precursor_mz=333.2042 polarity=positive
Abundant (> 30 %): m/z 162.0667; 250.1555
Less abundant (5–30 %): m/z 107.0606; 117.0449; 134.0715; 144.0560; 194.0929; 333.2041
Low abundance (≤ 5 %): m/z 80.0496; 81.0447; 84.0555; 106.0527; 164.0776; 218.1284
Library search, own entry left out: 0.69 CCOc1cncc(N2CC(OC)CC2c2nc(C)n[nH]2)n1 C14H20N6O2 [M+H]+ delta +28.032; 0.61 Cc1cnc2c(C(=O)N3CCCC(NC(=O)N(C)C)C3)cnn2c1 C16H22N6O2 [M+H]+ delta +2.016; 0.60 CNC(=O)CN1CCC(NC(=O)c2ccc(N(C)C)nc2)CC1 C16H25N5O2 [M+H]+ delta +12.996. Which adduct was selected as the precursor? [M+H]+. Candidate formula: C16H24N6O2. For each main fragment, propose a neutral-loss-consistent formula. 250.1555 C13H20N3O2+, 194.0929 C9H12N3O2+, 162.0667 C8H8N3O+, 144.0560 C8H6N3+, 117.0449 C7H5N2+. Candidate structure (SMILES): COC1CC(c2nncn2C)N(c2cncc(OCC(C)C)n2)C1. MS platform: Bruker timsTOF Pro 2. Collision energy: stepped 20/40/60 eV. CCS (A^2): 180.4.
